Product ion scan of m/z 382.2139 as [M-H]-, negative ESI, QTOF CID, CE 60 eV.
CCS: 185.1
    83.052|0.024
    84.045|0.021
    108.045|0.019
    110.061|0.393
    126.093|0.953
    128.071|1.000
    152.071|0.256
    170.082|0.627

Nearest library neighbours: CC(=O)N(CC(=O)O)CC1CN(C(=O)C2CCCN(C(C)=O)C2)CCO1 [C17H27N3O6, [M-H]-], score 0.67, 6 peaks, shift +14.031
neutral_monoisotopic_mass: 383.2209
Best-fit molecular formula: C22H29N3O3
Tentative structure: Cc1ccc2[nH]cc(CCC(=O)N3CC(C)C(C(=O)N4CCOCC4)C3)c2c1
State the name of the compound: rac-3-(5-methyl-1H-indol-3-yl)-1-[(3R,4R)-3-methyl-4-(morpholine-4-carbonyl)pyrrolidin-1-yl]propan-1-one
